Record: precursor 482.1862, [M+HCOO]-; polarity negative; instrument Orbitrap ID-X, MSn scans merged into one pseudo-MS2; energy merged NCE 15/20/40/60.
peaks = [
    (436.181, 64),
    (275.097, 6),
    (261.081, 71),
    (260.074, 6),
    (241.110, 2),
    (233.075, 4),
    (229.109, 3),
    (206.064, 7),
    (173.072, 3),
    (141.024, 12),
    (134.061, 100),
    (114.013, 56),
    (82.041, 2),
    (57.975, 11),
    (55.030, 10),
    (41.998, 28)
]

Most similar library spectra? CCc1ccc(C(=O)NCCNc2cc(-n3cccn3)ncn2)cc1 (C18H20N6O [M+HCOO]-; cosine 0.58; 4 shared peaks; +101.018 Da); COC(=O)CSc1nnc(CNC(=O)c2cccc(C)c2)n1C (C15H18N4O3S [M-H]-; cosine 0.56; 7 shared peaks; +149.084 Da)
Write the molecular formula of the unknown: C23H27N5O2S
What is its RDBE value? 13
Annotation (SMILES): CCc1cccc(C)c1NC(=O)CSc1nnc(CNC(=O)c2cccc(C)c2)n1C
